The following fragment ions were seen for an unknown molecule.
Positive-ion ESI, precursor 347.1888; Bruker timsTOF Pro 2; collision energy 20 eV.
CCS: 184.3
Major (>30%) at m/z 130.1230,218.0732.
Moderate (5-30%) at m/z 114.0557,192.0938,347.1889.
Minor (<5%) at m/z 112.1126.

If [M+H]+ is correct, the neutral compound is 347.1888 - 1.0073 = 346.1815 Da.
At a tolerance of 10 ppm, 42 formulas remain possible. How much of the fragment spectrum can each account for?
C15H24F2N4O3 -0.4 ppm, 100%
C19H27N2O2P +1.5 ppm, 100%
C18H23FN4O2 +2.9 ppm, 100%
C10H22N10O4 -3.0 ppm, 100%
The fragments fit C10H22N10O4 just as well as C18H23FN4O2, but the true formula is C18H23FN4O2 (+2.9 ppm, RDBE 9).
Explained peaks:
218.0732 C11H9FN3O+, loss of C7H15NO
192.0938 C10H11FN3+, loss of C8H13NO2
130.1230 C7H16NO+, loss of C11H8FN3O
114.0557 C5H8NO2+, loss of C13H16FN3
Compound: c1cc(F)ccc1-c1cc(NC(=O)N2CCCC2CC(C)O)nn1C; Formula: C18H23FN4O2
